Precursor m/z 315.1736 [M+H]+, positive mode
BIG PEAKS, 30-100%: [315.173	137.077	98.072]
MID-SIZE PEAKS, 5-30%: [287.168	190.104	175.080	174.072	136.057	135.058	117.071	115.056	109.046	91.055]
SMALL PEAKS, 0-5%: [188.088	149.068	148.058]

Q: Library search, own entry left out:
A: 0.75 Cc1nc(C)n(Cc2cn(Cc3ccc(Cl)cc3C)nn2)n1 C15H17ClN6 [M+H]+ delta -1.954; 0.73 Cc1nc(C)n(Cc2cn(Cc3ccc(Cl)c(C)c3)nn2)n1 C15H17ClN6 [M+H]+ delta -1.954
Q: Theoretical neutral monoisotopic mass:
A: 314.1655
Q: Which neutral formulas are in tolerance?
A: C10H27ClN6OS (+2.4 ppm), C16H19FN6 (+2.5 ppm), C20H23FO2 (-6.0 ppm); 34 CHNOPSFCl formulas within 10 ppm
Q: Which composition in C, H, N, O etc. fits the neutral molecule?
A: C16H19FN6
Q: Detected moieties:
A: benzene ring, aryl fluoride
Q: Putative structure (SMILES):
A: Cc1nc(C)n(Cc2cn(C(C)c3ccc(F)cc3C)nn2)n1
Q: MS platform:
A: Bruker timsTOF Pro 2
Q: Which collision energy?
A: 20/40/60 eV combined
Q: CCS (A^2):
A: 180.0
